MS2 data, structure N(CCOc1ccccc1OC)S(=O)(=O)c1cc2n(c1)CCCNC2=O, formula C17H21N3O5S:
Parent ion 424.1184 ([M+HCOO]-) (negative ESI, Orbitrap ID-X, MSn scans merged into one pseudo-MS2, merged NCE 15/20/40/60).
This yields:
peak_mz: 41.9982,44.9977,64.0190,65.0268,81.0217,108.0212,123.0446,128.9886,171.0226,254.0593,378.1107
rel. int.: 9,14,3,4,5,100,67,14,22,13,15
ann: CNO-,-,C4H2N-,C4H3N-,-,-,C7H7O2-,C4H3NO2S-,C6H7N2O2S-,C10H12N3O3S-,-
